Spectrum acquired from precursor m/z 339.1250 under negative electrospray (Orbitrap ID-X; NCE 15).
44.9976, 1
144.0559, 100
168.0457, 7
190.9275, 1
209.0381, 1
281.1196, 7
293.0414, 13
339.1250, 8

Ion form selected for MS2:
[M-H]-
What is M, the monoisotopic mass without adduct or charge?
340.1336
Proposed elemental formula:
C18H17FN4O2
Annotation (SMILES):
O=C(COc1ccc(F)cc1)NCCn1cc(-c2ccncc2)cn1
